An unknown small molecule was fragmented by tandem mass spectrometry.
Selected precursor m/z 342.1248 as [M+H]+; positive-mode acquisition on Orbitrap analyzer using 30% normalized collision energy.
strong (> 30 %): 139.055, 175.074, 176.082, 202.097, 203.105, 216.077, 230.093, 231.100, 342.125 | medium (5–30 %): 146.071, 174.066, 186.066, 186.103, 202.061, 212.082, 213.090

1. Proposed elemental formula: C18H16FN3O3
2. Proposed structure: Cc1nc2ccccn2c(=O)c1NC(=O)C(C)Oc1ccccc1F
